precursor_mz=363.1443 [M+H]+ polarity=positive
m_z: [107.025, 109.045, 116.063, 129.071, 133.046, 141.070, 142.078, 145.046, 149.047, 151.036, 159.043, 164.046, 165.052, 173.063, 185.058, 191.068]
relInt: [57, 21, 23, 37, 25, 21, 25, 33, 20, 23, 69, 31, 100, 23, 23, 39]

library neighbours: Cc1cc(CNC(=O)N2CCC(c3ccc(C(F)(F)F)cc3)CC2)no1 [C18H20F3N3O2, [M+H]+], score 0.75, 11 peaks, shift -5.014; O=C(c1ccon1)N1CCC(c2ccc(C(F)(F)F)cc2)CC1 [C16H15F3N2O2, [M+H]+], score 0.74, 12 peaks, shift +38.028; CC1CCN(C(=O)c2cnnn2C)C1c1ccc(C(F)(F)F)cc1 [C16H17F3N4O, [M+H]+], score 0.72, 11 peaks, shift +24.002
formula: C18H17F3N4O
fragments: 185.058 C10H8F3+, 159.043 C8H6F3+, 149.047 C6H5N4O+, 109.045 C7H6F+
smiles: Cc1noc2ncnc(N3CCCC3(C)c3ccc(C(F)(F)F)cc3)c12
name: 2-methyl-1-{3-methyl-[1,2]oxazolo[5,4-d]pyrimidin-4-yl}-2-[4-(trifluoromethyl)phenyl]pyrrolidine
instrument: Bruker timsTOF Pro 2
collision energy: 60 eV
ccs: 182.2
